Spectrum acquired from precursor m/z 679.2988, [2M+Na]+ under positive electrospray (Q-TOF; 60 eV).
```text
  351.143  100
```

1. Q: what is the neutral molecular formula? C17H20N4O3
